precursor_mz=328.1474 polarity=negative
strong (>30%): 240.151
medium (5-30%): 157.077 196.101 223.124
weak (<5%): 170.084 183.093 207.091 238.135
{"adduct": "[M-H]-", "candidate_formulas": "C18H23N3OS (-4.6 ppm), C11H25F2N5S2 (+8.3 ppm), C13H18F3N7 (-8.8 ppm); 40 CHNOPSFCl formulas within 10 ppm", "formula": "C18H23N3OS", "fragments": "240.151 C15H18N3-; 238.135 C15H16N3-; 223.124 C15H15N2-; 196.101 C13H12N2-; 157.077 C10H9N2-", "name": "1-{2-[4-(4-methylphenyl)-1H-imidazol-2-yl]piperidin-1-yl}-2-(methylsulfanyl)ethan-1-one", "smiles": "CSCC(=O)N1CCCCC1c1nc(-c2ccc(C)cc2)c[nH]1", "instrument": "Bruker timsTOF Pro 2", "collision_energy": "40 eV", "ccs": "186.3"}
